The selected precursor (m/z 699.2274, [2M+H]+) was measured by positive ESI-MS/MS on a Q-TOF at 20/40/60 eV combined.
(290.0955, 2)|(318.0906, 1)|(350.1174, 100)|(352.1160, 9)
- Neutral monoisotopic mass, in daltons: 349.1096
- Which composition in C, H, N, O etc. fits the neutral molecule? C16H19N3O4S
- SMILES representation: COC(=O)C1CCc2nnc(-c3ccc(S(C)(=O)=O)cc3)n2CC1
- What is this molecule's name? methyl 3-(4-methanesulfonylphenyl)-5H,6H,7H,8H,9H-[1,2,4]triazolo[4,3-a]azepine-7-carboxylate
